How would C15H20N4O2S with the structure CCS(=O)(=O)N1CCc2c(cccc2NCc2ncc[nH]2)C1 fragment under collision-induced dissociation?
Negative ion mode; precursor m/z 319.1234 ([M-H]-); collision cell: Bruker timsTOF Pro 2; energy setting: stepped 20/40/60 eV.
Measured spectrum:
Dominant (over 30%): 93.002 [C2H5O2S-],239.087 [C11H15N2O2S-]. Intermediate (5 to 30%): 63.963 [O2S-],108.012 [C2H6NO2S-],319.125 [C15H19N4O2S-]. Minor (up to 5%): 78.975 [HNO2S-],79.983 [H2NO2S-].
Collision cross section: 179.6
